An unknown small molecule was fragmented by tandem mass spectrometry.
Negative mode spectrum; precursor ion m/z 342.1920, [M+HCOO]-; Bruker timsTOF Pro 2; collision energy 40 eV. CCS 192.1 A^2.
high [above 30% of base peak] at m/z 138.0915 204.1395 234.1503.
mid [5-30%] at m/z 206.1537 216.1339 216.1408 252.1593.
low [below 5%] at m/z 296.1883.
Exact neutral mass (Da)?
297.1940
Elemental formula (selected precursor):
C17H28NO6-
Which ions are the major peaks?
252.1593 C14H22NO3-; 234.1503 C14H20NO2-; 206.1537 C13H20NO-; 204.1395 C13H18NO-; 138.0915 C8H12NO-
Annotate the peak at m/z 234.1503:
C14H20NO2-
How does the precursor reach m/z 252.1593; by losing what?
C3H6O3
Determine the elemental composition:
C16H27NO4
Total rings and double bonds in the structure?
4
Substructures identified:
amide, alcohol
SMILES:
O=C(NCC1(OCCO)CCOCC1)C(C1CC1)C1CC1
Chemical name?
2,2-dicyclopropyl-N-{[4-(2-hydroxyethoxy)oxan-4-yl]methyl}acetamide
